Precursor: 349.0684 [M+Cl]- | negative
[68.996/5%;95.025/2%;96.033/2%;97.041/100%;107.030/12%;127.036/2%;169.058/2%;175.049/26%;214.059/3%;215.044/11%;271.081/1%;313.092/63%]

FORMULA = C13H13F3N4O2
FRAGMENTS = 313.092 C13H12F3N4O2-; 215.044 C9H6F3N2O-; 175.049 C7H6F3N2-; 97.041 C4H5N2O-; 68.996 CF3-
NEUTRAL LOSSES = ClH (hydrogen chloride) to 313.092
SMILES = Cc1cc(NC(=O)Cn2nc(C(F)(F)F)cc2C2CC2)no1
INSTRUMENT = Orbitrap ID-X, MSn scans merged into one pseudo-MS2
COLLISION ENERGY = stepped or merged NCE 15/20/40/60
